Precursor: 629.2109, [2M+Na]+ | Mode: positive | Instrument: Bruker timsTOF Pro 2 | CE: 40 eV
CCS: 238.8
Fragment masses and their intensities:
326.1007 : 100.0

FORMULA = C16H17NO5
